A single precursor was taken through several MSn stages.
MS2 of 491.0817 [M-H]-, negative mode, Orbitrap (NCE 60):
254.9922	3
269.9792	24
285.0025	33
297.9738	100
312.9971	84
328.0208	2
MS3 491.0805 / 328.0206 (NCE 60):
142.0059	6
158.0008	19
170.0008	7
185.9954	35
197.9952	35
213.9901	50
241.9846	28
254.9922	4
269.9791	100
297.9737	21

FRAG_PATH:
C22H19O13-, minus C6H11O5 gives C16H8O8-
{"formula": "C22H20O13", "smiles": "COc1c(O)cc2c(=O)oc3c(OC)c(OC4OC(CO)C(O)C(O)C4O)cc4c(=O)oc1c2c34", "name": "3,3'-Di-O-Methylellagic Acid 4'-Glucoside", "reported_from": "Tamarix senegalensis, Tamarix nilotica, among others"}
